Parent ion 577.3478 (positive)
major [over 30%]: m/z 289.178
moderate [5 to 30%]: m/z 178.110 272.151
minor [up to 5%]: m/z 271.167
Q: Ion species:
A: [2M+H]+
Q: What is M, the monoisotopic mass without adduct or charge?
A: 288.1699
Q: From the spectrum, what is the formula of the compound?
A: C14H20N6O
Q: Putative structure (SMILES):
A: CC(C)c1nnc2c(NC3CCC(=O)NC3C)nccn12
Q: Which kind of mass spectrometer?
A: Bruker timsTOF Pro 2
Q: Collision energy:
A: 40 eV
Q: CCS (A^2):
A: 239.1
